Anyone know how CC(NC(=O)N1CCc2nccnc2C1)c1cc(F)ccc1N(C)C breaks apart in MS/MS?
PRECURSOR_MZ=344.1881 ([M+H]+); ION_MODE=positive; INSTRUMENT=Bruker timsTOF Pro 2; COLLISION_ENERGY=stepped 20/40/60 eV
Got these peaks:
- >30%: 136.057,151.080,166.104,209.109
- 5-30%: 119.061,140.088,150.072,162.067,205.109,344.189
- <5%: 109.046
